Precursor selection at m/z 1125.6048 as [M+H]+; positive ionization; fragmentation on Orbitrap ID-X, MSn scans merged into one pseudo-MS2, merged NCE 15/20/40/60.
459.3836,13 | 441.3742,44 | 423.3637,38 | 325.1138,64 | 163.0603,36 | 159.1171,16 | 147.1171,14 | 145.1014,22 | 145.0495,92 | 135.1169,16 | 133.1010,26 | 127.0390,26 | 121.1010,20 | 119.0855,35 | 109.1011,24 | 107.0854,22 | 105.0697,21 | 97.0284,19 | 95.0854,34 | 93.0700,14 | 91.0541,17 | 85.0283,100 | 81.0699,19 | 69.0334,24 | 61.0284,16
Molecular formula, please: C54H92O24
Chemical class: Lipids and lipid-like molecules > Steroids and steroid derivatives > Steroidal glycosides
Biosynthetic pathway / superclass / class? Terpenoids > Triterpenoids > Cucurbitane triterpenoids
SMILES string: CC(CCC(OC1OC(COC2OC(CO)C(O)C(O)C2O)C(O)C(O)C1O)C(C)(C)O)C1CCC2(C)C3CC=C4C(CCC(OC5OC(COC6OC(CO)C(O)C(O)C6O)C(O)C(O)C5O)C4(C)C)C3(C)C(O)CC12C
Structure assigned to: Mogroside IV-A
Reported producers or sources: Siraitia grosvenorii
